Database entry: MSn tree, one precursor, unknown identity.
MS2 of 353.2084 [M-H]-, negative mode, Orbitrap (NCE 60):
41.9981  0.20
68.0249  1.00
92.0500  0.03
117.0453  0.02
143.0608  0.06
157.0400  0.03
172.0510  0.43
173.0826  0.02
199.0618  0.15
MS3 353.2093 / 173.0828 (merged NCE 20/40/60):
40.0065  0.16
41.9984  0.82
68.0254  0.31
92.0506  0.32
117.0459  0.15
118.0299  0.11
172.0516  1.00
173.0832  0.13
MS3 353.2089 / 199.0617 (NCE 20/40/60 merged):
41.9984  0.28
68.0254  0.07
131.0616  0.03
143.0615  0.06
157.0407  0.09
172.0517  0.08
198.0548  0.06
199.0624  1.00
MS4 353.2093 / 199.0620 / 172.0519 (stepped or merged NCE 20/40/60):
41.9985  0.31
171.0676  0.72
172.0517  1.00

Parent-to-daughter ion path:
C19H25N6O-, minus C10H16N2O gives C9H9N4-
C19H25N6O-, minus C9H18N2 gives C10H7N4O-, minus CHN gives C9H6N3O-
Identify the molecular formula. C19H26N6O
Which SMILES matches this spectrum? O=C(Nc1cccc(Cn2cncn2)c1)N1CCCC(N2CCCC2)C1
